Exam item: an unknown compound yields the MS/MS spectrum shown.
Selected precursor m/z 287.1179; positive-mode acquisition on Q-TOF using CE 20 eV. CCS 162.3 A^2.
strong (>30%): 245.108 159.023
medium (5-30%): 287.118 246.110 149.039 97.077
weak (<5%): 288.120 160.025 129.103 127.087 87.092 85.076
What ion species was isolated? [M+H]+
What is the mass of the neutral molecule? 286.1100
Which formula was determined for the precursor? C11H19N4O3S+
Annotated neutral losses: C2H2O (ketene) to 245.108
Composition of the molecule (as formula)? C11H18N4O3S
Compute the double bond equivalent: 5
Q: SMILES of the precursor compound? CC(=O)N1CCN(S(=O)(=O)c2c(C)n[nH]c2C)CC1
